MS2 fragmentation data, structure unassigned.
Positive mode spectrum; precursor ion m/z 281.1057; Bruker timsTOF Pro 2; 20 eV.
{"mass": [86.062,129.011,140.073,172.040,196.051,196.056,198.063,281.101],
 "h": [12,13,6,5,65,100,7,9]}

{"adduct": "[M+H]+", "formula": "C12H16N4O2S", "smiles": "O=C(CCN1CCCC1=O)Nc1nc(C2CC2)ns1"}
